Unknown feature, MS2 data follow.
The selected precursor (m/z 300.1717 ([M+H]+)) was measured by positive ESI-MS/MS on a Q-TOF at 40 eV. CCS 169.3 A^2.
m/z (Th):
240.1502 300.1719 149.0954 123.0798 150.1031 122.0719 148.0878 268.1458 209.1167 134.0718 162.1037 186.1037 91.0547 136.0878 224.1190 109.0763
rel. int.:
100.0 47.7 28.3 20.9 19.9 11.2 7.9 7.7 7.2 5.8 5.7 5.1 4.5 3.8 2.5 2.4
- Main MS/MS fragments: 268.1458 C16H18N3O+; 240.1502 C15H18N3+; 209.1167 C10H15N3O2+; 162.1037 C9H12N3+; 150.1031 C8H12N3+; 148.0878 C8H10N3+; 134.0718 C7H8N3+; 122.0719 C6H8N3+
- Loss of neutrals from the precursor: CH4O (methanol) to 268.1458
- Fingerprint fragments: 91.0547 = benzyl/tropylium
- What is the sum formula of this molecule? C17H21N3O2
- how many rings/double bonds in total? 9
- Structure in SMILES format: COC(=O)C1CCc2nnc(CCc3ccccc3)n2CC1
